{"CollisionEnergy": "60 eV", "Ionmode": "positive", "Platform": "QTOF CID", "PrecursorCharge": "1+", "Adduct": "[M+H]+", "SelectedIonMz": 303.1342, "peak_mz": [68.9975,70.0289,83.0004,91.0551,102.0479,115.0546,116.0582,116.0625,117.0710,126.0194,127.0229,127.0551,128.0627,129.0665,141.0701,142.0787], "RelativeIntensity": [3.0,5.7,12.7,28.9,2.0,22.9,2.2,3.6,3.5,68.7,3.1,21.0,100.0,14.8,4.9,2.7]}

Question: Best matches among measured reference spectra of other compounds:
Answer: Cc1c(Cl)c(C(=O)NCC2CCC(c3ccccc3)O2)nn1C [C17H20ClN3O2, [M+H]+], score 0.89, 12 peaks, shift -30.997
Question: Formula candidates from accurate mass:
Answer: C16H18N2O4 (+0.9 ppm), C14H23O5P (-4.6 ppm), C10H20F2N2O6 (-6.7 ppm), C7H17F3N8S (+6.7 ppm), C16H18F4O (-8.1 ppm); 41 CHNOPSFCl formulas within 10 ppm
Question: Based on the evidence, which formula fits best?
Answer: C16H18N2O4
Question: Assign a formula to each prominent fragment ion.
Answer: 128.0627 C10H8+, 126.0194 C5H4NO3+, 91.0551 C7H7+
Question: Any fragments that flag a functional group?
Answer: 91.0551 = benzyl/tropylium
Question: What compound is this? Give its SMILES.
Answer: COc1cc(C(=O)NCC2CCOC2c2ccccc2)on1
